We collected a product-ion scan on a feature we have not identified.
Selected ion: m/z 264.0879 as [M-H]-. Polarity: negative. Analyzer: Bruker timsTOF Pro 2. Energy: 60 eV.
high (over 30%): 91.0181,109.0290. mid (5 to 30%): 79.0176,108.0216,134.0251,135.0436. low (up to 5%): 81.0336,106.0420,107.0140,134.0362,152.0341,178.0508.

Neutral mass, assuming [M-H]-: 264.0879 + 1.0073 = 265.0952 Da.
Mass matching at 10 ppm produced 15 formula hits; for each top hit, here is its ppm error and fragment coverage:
C13H15NO5 +0.6 ppm, 100%
C11H17F2NO2S +1.4 ppm, 98%
C6H13ClFN9 -5.5 ppm, 99%
C11H12FN5O2 -8.8 ppm, 100%
Fragment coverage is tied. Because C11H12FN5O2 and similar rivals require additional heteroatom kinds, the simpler C13H15NO5 is chosen (+0.6 ppm; RDBE 7).
Peak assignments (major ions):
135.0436 C8H7O2-, loss of C5H7NO3
134.0251 C7H4NO2-, loss of C6H10O3
109.0290 C6H5O2-, loss of C7H9NO3
108.0216 C6H4O2-, loss of C7H10NO3
107.0140 C6H3O2-, loss of C7H11NO3
91.0181 C6H3O-, loss of C7H11NO4
79.0176 C5H3O-, loss of C8H11NO4
With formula C13H15NO5, the structure that explains the spectrum is OC(=O)CCCNC(=O)c1cccc2c1OCCO2.
